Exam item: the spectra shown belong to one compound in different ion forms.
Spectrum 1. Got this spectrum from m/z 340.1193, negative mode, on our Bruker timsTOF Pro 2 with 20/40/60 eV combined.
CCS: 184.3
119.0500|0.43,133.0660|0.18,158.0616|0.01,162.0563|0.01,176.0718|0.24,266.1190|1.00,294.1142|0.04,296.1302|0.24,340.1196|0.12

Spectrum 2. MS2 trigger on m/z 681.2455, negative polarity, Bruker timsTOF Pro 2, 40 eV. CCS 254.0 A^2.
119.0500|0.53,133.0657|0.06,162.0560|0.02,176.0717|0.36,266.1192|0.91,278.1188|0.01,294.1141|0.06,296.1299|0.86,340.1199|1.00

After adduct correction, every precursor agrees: 341.1266 from 340.1193 as [M-H]-; 341.1264 from 681.2455 as [2M-H]-.
Elemental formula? C19H19NO5
What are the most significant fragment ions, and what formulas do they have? from the [M-H]- precursor, 296.1302 C18H18NO3-, 266.1190 C17H16NO2-, 176.0718 C10H10NO2-, 133.0660 C9H9O-, 119.0500 C8H7O-
Which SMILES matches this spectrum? COc1ccc(CNC(=O)C2CCOc3ccccc32)cc1C(=O)O
